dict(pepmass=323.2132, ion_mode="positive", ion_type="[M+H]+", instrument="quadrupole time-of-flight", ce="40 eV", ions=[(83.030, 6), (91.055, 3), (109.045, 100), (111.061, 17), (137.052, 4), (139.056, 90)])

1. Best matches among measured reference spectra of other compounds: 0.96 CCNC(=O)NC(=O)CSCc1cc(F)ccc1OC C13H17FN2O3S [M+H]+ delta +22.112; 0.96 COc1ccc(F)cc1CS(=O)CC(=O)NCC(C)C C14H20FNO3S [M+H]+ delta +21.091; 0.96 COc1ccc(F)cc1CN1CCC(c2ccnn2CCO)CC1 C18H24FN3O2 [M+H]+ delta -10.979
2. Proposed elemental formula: C18H27FN2O2
3. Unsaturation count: 6
4. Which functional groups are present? amide, methoxy, secondary amine, benzene ring, piperidine, aryl fluoride
5. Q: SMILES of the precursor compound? COc1ccc(F)cc1CNC1CCN(C(=O)C(C)(C)C)CC1
